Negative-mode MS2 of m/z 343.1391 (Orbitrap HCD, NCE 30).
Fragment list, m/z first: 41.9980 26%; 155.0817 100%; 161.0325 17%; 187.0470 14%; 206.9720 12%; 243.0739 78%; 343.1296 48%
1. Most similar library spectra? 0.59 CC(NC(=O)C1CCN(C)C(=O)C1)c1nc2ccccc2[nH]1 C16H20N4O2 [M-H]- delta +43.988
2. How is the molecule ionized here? [M-H]-
3. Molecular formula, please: C15H19F3N4O2
4. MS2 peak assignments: 161.0325 C6H4F3N2-, 41.9980 CNO-
5. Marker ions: 41.9980 = cyanate
6. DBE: 7
7. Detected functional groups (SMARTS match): lactam; urea; pyridine; piperazine; trifluoromethyl
8. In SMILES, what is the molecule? CC(C)CNC(=O)N1CCN(c2ccnc(C(F)(F)F)c2)C(=O)C1
